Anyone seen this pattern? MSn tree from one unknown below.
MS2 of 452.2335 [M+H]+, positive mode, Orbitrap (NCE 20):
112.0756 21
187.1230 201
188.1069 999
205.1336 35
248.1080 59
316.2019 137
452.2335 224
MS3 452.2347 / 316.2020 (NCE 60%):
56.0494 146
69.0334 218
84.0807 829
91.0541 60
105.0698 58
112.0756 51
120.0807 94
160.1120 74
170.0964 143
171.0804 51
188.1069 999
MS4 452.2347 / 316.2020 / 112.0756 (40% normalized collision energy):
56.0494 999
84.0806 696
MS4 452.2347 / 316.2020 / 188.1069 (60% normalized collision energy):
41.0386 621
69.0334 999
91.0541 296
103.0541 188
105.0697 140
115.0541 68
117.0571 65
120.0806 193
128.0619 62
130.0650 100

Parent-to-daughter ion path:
C26H31FN3O3+, minus C8H5FO gives C18H26N3O2+, minus C12H16N2O gives C6H10NO+
C26H31FN3O3+, minus C8H5FO gives C18H26N3O2+, minus C6H12N2O gives C12H14NO+
formula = C26H30FN3O3
smiles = O=C(NC(CN1CCCC1=O)c1ccccc1)C1CCCN(C(=O)Cc2ccc(F)cc2)C1
